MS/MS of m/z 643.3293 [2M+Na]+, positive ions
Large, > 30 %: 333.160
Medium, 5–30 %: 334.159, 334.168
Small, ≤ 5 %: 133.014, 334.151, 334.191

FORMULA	C16H23FN2O3
INSTRUMENT	Bruker timsTOF Pro 2
COLLISION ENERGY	60 eV
CCS	236.8
